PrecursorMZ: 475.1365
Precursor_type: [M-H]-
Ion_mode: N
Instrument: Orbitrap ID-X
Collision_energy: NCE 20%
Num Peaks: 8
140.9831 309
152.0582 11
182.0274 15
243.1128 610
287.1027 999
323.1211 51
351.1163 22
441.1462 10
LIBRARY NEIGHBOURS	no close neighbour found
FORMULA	C23H28N2O5S2
CLASS	Amino acids, peptides, and analogues
GROUPS	carboxylic acid, ester, lactam, secondary amine, thioether, benzene ring, thiophene
NAME	Temocapril
SMILES	CCOC(=O)C(CCc1ccccc1)NC1CSC(c2cccs2)CN(CC(=O)O)C1=O
